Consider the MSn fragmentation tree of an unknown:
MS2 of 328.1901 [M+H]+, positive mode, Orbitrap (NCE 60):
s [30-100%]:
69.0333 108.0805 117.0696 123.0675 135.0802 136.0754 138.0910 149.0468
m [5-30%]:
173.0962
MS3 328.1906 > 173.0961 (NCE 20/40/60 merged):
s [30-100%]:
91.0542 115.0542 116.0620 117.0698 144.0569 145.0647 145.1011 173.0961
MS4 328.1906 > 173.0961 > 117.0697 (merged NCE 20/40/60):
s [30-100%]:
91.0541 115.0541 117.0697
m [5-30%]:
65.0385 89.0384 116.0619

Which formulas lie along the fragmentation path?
C20H26NO3+ -(C8H13NO2)-> C12H13O+ -(C3H4O)-> C9H9+
1. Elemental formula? C20H25NO3
2. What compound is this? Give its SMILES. CCc1ccc(OCCCC(=O)Nc2cc(C)ccc2OC)cc1
